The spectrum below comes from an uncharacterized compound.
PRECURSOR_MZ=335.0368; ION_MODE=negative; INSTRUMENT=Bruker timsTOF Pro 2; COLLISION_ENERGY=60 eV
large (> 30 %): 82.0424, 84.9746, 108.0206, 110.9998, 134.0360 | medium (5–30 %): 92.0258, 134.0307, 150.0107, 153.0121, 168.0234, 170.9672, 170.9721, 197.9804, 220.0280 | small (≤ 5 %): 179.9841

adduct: [M-H]-
formula: C14H13ClN4O2S
smiles: O=C(Nc1cn[nH]c1)C1CSCN1C(=O)c1ccc(Cl)cc1
name: 3-(4-chlorobenzoyl)-N-(1H-pyrazol-4-yl)-1,3-thiazolidine-4-carboxamide
